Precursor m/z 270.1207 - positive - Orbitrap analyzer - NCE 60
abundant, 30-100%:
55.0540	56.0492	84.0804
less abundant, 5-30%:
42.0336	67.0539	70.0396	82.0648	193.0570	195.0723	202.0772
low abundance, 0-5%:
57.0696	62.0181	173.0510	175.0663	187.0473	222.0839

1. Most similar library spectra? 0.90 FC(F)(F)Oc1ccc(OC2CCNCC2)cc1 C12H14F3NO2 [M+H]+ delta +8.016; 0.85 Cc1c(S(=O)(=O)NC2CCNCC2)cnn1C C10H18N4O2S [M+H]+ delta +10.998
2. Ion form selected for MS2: [M+H]+
3. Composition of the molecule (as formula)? C13H14F3N3
4. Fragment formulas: 202.0772 C11H9FN3+; 195.0723 C10H9F2N2+; 193.0570 C10H7F2N2+; 84.0804 C5H10N+; 67.0539 C5H7+; 56.0492 C3H6N+; 55.0540 C4H7+; 42.0336 C2H4N+
5. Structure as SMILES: FC(F)(F)c1nc2ccccc2n1C1CCNCC1
